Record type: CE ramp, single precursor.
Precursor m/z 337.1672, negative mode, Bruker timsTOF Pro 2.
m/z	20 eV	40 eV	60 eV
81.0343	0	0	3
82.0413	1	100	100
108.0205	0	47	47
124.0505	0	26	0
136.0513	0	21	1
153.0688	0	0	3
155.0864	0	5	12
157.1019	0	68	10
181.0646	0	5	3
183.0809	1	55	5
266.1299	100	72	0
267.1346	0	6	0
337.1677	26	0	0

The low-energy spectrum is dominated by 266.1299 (C16H16N3O-), the high-energy spectrum by 82.0413 (C3H4N3-).
adduct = [M-H]-
fragments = 266.1299 C16H16N3O-; 183.0809 C13H11O-; 157.1019 C12H13-; 155.0864 C12H11-; 136.0513 C6H6N3O-; 124.0505 C5H6N3O-; 108.0205 C4H2N3O-; 82.0413 C3H4N3-
formula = C19H22N4O2
smiles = c1cccc2c1CCCC21CC1C(=O)Nc1ccn(CCC(N)=O)n1
name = N-[1-(2-carbamoylethyl)-1H-pyrazol-3-yl]-3',4'-dihydro-2'H-spiro[cyclopropane-1,1'-naphthalene]-3-carboxamide
